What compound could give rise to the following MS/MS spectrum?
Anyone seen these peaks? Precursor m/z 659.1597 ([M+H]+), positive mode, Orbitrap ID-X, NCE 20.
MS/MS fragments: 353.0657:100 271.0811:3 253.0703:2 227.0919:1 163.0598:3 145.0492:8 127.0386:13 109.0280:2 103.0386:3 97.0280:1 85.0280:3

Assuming [M+H]+, subtracting the adduct gives 659.1597 - 1.0073 = 658.1524 Da for the neutral.
How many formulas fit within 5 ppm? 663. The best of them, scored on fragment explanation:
C34H20F2N8O5 -0.1 ppm, 100%
C29H33Cl2F5O7 +0.1 ppm, 100%
C37H32Cl2O7 -0.1 ppm, 100%
C36H32ClO8P +0.1 ppm, 100%
C31H30O16 -1.5 ppm, 100%
Parsimony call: C31H30O16 (-1.5 ppm, RDBE 17) beats C37H32Cl2O7, which covers the fragments equally but needs more heteroatom kinds.
Top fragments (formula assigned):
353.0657 C19H13O7+, loss of C12H18O9
271.0811 C12H15O7+, loss of C19H16O9
145.0492 C6H9O4+, loss of C25H22O12
127.0386 C6H7O3+, loss of C25H24O13
Proposed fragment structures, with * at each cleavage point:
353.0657 *Oc1cc2oc(=O)c(Oc3ccc4ccc(=O)oc4c3)cc2cc1OC
145.0492 *C(=O)CC(C)(O)CC(=O)O
Compound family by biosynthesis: Shikimates and Phenylpropanoids > Coumarins > Simple coumarins
Occurrence, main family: Thymelaeaceae
Identification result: HY-N8128 (C31H30O16) with SMILES COc1cc2cc(Oc3ccc4ccc(=O)oc4c3)c(=O)oc2cc1OC1OC(COC(=O)CC(C)(O)CC(=O)O)C(O)C(O)C1O.
